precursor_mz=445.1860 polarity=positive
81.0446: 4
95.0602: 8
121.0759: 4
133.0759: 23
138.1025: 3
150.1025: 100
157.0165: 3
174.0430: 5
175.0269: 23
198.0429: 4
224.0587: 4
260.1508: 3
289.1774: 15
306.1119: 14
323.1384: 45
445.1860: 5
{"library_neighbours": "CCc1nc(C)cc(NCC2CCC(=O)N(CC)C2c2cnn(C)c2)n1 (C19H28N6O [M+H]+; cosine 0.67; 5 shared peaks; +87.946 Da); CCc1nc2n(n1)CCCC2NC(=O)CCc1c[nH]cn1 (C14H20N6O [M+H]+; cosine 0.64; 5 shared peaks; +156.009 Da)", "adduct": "[M+H]+", "formula": "C20H25ClN8O2", "fragments": "323.1384 C14H20ClN6O+; 306.1119 C14H17ClN5O+; 289.1774 C14H21N6O+; 150.1025 C8H12N3+; 133.0759 C8H9N2+", "rdbe": "12", "smiles": "CCc1n[nH]c(C(=O)N2CC(NC(=O)CCc3cn[nH]c3)C(c3cnn(C)c3)C2)c1Cl", "instrument": "Orbitrap ID-X", "collision_energy": "NCE 30"}
